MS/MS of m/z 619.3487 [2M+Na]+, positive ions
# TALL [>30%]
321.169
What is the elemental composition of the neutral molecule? C17H22N4O
Instrument: Bruker timsTOF Pro 2
Which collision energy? stepped 20/40/60 eV
Collision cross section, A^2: 241.1
